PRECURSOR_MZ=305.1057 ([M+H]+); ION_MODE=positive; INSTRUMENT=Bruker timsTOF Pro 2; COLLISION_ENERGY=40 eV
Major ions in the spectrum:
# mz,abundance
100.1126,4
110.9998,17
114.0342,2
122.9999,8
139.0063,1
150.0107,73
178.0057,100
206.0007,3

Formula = C16H17ClN2O2
Precursor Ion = C16H18ClN2O2+
Smiles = C=C(C)CN(CC)C(=O)c1conc1-c1ccc(Cl)cc1
Name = 3-(4-chlorophenyl)-N-ethyl-N-(2-methylprop-2-en-1-yl)-1,2-oxazole-4-carboxamide
